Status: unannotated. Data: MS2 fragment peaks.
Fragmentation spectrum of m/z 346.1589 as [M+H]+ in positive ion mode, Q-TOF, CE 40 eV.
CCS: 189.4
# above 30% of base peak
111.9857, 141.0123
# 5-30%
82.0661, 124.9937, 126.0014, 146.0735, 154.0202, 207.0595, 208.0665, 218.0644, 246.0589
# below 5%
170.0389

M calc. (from [M+H]+): 346.1589 - 1.0073 = 345.1516 Da
Candidates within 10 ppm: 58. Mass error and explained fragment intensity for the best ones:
C18H23N3O2S +1.5 ppm, 96%
C15H24FN3O3S -1.8 ppm, 85%
C17H25ClFNO3 +2.7 ppm, 53%
C11H26ClFN5O2P +5.7 ppm, 55%
C11H20FN9OS +6.0 ppm, 90%
Best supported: C18H23N3O2S, mass error +1.5 ppm, RDBE 9.
Assign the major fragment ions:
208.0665 C10H12N2OS+, loss of C8H12NO
207.0595 C10H11N2OS+, loss of C8H13NO
170.0389 C6H8N3OS+, loss of C12H16O
154.0202 C6H6N2OS+, loss of C12H18NO
141.0123 C5H5N2OS+, loss of C13H19NO
126.0014 C5H4NOS+, loss of C13H20N2O
124.9937 C5H3NOS+, loss of C13H21N2O
111.9857 C4H2NOS+, loss of C14H22N2O
82.0661 C5H8N+, loss of C13H16N2O2S
Proposed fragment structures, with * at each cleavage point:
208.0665 *Cc1nc(C(=O)N2CCC(*)CC2)cs1
207.0595 *Cc1nc(C(=O)N2CCC(*)CC2)cs1
141.0123 *C(=O)c1csc(CN)n1
126.0014 *Cc1nc(C(*)=O)cs1
The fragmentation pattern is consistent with c1(C(=O)N2CCC(Oc3ccc(C)c(C)c3)CC2)csc(CN)n1, formula C18H23N3O2S.
